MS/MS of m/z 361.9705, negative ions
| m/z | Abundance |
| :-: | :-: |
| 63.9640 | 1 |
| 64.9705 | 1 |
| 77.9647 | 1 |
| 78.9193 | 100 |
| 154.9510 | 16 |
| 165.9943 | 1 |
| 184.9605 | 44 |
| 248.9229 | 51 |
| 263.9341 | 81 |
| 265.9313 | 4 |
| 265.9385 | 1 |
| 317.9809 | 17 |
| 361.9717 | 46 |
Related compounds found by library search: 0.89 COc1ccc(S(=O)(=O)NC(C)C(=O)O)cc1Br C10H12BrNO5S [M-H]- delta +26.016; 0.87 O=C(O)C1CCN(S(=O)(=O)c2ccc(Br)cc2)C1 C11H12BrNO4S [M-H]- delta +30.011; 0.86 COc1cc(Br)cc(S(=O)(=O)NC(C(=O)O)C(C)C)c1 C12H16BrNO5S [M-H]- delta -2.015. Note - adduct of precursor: [M-H]-. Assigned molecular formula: C12H14BrNO5S. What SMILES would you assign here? COc1ccc(Br)cc1S(=O)(=O)NC1CC(C(=O)O)C1. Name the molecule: 3-(5-bromo-2-methoxybenzenesulfonamido)cyclobutane-1-carboxylic acid. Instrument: Bruker timsTOF Pro 2. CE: 20/40/60 eV combined. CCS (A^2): 170.3.
